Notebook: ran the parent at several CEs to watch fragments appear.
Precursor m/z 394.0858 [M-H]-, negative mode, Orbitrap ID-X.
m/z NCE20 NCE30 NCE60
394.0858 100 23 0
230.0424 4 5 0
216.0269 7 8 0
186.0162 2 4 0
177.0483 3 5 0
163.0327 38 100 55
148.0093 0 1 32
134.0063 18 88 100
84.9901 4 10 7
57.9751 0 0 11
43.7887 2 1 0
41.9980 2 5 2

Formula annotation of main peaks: 84.9901 CF3O-. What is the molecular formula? C18H16F3N3O2S. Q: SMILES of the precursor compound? CN(CC(=O)NCc1ccc(OC(F)(F)F)cc1)c1nc2ccccc2s1.
